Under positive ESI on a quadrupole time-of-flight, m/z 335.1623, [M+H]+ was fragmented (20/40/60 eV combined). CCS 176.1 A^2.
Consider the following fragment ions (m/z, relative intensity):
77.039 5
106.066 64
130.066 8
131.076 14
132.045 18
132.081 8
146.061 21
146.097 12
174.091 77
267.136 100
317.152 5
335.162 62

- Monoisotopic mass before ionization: 334.1542
- Precursor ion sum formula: C18H19N6O+
- Main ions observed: 267.136 C14H15N6+; 174.091 C11H12NO+; 106.066 C7H8N+
- Which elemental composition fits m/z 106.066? C7H8N+
- Seeing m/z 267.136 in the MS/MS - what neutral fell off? C4H4O
- Which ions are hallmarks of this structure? 77.039 = phenyl
- So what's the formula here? C18H18N6O
- double_bond_equivalents: 13
- Groups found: amide; aniline nitrogen; benzene ring; pyrazole
- SMILES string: O=C(Nc1cccc(CNc2cncc(-n3cccn3)n2)c1)C1CC1
- What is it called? N-[3-({[6-(1H-pyrazol-1-yl)pyrazin-2-yl]amino}methyl)phenyl]cyclopropanecarboxamide
